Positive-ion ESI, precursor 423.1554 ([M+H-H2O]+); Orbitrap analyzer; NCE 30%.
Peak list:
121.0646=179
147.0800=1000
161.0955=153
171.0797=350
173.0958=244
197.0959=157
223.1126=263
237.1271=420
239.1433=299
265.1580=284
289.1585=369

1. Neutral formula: C21H29O8P
2. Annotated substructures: ketone, alcohol, phosphate, steroid-type tetracycle
3. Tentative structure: CC12C=CC(=O)C=C1CCC1C2C(O)CC2(C)C1CCC2(O)C(=O)COP(=O)(O)O
4. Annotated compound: Prednisolone phosphate
